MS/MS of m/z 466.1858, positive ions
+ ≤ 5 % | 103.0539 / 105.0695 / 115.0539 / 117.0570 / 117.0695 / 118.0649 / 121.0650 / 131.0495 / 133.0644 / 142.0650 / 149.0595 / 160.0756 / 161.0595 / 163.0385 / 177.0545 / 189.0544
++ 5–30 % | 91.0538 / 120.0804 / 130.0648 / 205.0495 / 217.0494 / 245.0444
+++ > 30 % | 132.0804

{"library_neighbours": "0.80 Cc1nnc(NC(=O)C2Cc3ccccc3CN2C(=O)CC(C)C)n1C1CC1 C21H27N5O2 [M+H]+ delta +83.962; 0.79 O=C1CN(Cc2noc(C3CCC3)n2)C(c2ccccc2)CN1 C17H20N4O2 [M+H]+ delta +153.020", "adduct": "[M+H]+", "candidate_formulas": "C15H31F3N5O4PS (-0.3 ppm), C26H27NO7 (-0.5 ppm), C13H25F5N9O2P (-0.8 ppm), C17H24ClF4N9 (+1.3 ppm), C15H30ClF2N5O7 (-3.6 ppm); 110 CHNOPSFCl formulas within 5 ppm", "formula": "C26H27NO7", "fragments": "217.0494 C12H9O4+; 205.0495 C11H9O4+; 132.0804 C9H10N+; 130.0648 C9H8N+; 120.0804 C8H10N+", "diagnostic_ions": "120.0804 = phenylalanine immonium, 91.0538 = benzyl/tropylium", "class": "Organic acids and derivatives > Carboxylic acids and derivatives", "smiles": "Cc1cc(=O)oc2c3c(cc(OCC(=O)NC(Cc4ccccc4)C(=O)O)c12)OC(C)(C)CC3", "instrument": "Orbitrap ID-X", "collision_energy": "NCE 60"}
